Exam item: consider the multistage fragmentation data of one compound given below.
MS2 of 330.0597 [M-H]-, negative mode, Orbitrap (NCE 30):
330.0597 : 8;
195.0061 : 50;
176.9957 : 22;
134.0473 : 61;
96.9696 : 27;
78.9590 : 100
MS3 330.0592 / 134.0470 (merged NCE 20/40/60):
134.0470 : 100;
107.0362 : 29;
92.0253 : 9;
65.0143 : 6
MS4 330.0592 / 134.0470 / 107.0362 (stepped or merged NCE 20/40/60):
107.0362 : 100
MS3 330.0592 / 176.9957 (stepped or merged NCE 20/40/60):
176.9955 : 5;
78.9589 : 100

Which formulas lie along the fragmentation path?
C10H13N5O6P-, minus C5H9O6P gives C5H4N5-, minus CHN gives C4H3N4-
C10H13N5O6P-, minus C5H7N5O gives C5H6O5P-
Predicted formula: C10H14N5O6P. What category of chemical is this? Purine nucleotides / Purine deoxyribonucleotides. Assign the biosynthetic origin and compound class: Carbohydrates / Nucleosides / Purine nucleos(t)ides. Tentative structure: Nc1ncnc2c1ncn2C1CC(O)C(COP(=O)(O)O)O1.
